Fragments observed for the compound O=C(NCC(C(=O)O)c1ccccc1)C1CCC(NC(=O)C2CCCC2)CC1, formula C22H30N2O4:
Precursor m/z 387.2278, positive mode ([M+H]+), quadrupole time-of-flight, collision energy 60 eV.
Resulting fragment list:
Intense: 126.092 [C7H12NO+]. Moderate: 137.108 [C8H13N2+], 120.081 [C8H10N+], 103.054 [C8H7+], 83.086 [C6H11+], 81.070 [C6H9+], 79.054 [C6H7+], 69.070 [C5H9+]. Faint: 227.155 [C15H19N2+], 148.076 [C9H10NO+], 125.108 [C7H13N2+], 109.065 [C7H9O+], 108.081 [C7H10N+], 107.049 [C7H7O+], 91.055 [C7H7+], 77.038 [C6H5+].
